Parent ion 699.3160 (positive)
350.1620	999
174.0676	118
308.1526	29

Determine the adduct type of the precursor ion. [2M+H]+. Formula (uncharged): C19H19N5O2. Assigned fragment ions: 350.1620 C19H20N5O2+; 174.0676 C9H8N3O+. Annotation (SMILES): CC(=O)N1CCc2cc(NC(=O)c3cnc4c(c3)c(C)nn4C)ccc21. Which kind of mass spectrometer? Bruker timsTOF Pro 2. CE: stepped 20/40/60 eV. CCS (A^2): 260.2.
